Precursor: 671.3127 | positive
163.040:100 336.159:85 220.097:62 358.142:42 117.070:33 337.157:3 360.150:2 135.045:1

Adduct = [2M+H]+
Neutral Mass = 335.1521
Formula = C21H21NO3
Precursor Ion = C42H43N2O6+
Fragments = 336.159 C21H22NO3+; 220.097 C12H14NO3+; 163.040 C9H7O3+; 117.070 C9H9+
Smiles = O=C(O)Cc1cccc(C(=O)N(C2CC2)C2CCc3ccccc32)c1
Name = 2-{3-[cyclopropyl(2,3-dihydro-1H-inden-1-yl)carbamoyl]phenyl}acetic acid
Instrument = Bruker timsTOF Pro 2
Collision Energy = stepped 20/40/60 eV
Ccs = 251.1
